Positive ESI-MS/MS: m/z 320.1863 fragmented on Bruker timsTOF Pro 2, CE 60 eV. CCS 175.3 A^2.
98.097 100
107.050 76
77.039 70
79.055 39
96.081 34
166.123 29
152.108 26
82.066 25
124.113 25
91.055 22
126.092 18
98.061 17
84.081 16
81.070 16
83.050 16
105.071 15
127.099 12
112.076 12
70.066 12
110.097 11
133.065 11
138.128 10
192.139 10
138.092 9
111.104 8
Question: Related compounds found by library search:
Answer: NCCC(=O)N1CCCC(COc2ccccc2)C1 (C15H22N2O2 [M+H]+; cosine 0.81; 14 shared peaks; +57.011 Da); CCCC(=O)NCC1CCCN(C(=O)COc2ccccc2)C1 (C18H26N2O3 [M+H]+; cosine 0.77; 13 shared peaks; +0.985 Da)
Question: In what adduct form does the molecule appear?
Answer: [M+H]+
Question: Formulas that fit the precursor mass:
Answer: C18H25NO4 (+2.1 ppm), C16H30FNS2 (-4.2 ppm), C12H26N5O3P (+5.3 ppm); 20 CHNOPSFCl formulas within 10 ppm
Question: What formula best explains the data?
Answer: C18H25NO4
Question: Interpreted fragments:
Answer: 107.050 C7H7O+, 98.097 C6H12N+, 77.039 C6H5+
Question: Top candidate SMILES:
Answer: O=C(O)CCCCC(=O)N1CCCC(COc2ccccc2)C1
